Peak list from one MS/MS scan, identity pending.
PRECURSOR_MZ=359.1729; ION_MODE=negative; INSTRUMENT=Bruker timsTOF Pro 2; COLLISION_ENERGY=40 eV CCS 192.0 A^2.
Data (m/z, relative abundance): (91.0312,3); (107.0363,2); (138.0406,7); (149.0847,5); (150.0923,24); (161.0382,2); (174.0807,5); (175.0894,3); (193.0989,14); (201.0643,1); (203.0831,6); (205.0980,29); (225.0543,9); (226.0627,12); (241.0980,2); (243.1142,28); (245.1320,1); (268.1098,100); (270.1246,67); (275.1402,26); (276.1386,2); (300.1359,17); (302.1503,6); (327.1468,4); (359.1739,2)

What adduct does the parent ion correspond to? [M-H]-. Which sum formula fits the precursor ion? C18H23N4O4-. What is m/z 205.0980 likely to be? C11H13N2O2-. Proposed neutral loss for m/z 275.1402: C3H4N2O. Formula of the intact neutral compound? C18H24N4O4. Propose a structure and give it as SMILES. COC1CC(c2nnc(C)o2)N(C(=O)c2cc(O)nc(CC(C)C)c2)C1.
